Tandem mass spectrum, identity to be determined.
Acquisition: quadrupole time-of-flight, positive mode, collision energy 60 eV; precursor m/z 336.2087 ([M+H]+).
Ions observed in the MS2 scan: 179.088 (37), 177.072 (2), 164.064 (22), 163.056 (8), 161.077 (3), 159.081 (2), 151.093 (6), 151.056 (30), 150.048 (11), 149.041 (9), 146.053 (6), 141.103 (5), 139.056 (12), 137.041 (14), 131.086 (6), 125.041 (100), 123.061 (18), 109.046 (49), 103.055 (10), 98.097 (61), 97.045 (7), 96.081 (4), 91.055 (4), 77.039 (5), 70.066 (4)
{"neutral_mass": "335.2009", "formula": "C18H26FN3O2", "rdbe": "7", "smiles": "CN1CCCC1CNC(=O)NC1CC(C)(C)Oc2cc(F)ccc21"}
